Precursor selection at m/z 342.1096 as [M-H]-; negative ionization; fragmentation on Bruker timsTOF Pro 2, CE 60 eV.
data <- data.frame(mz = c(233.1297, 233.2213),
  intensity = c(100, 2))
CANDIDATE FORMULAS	C15H19F2N3O2S (+0.8 ppm), C13H21F3NO4P (+2.5 ppm), C18H18FN3OS (+4.1 ppm), C12H23F2N3O2S2 (-9.0 ppm); 72 CHNOPSFCl formulas within 10 ppm
FORMULA	C15H19F2N3O2S
GROUPS	amide; alcohol
SMILES	C(C(=O)Nc1nnc(C(F)F)s1)C12CC3CC(CC(O)(C3)C1)C2
NAME	N-[5-(difluoromethyl)-1,3,4-thiadiazol-2-yl]-2-(3-hydroxyadamantan-1-yl)acetamide
